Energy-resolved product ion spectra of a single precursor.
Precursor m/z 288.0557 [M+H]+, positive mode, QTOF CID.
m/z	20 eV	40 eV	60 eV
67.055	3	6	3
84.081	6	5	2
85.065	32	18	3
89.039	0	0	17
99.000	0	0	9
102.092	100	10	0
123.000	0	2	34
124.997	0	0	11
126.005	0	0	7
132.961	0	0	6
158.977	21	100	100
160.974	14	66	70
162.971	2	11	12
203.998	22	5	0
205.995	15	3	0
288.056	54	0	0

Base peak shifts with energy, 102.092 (C5H12NO+) first, then 158.977 (C7H5Cl2+) at the top of the ramp.
What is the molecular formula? C13H15Cl2NO2. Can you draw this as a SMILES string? O=C(Cc1c(Cl)cccc1Cl)NCC1CCCO1.
